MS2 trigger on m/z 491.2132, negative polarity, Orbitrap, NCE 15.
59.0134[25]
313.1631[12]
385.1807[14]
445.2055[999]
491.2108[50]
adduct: [M+HCOO]-
formula: C21H34O10
precursor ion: C22H35O12-
smiles: CC1(C)C2CC=C(COC3OC(COC4OCC(O)(CO)C4O)C(O)C(O)C3O)C1C2
